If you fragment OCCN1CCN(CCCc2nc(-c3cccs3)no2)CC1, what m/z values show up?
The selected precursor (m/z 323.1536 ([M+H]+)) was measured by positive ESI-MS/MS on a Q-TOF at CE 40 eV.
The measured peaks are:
150.9970 100.0% (C6H3N2OS+); 112.0764 71.4% (C6H10NO+); 193.0438 54.8% (C9H9N2OS+); 128.0951 42.0% (C6H12N2O+); 123.0020 37.2% (C5H3N2S+); 97.0770 32.8% (C5H9N2+); 154.1107 32.1% (C8H14N2O+); 165.0487 14.1% (C8H9N2S+); 100.0766 12.1% (C5H10NO+); 84.0813 8.3% (C5H10N+); 199.1443 6.8%; 151.0334 4.2% (C7H7N2S+); 181.1348 3.4%; 88.0769 3.4% (C4H10NO+); 131.1185 3.2% (C6H15N2O+); 126.0924 2.5% (C7H12NO+)
